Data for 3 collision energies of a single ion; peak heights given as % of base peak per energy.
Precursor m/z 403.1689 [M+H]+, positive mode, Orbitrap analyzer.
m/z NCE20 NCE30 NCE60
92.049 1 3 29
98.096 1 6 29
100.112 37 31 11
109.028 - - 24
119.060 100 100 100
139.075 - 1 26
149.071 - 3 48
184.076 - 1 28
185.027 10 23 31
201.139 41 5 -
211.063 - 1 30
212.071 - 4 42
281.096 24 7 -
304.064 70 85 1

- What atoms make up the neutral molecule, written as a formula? C21H26N2O4S
- Deduced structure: CCOc1ccc(S(=O)(=O)Nc2ccccc2C(=O)NC2CCCCC2)cc1
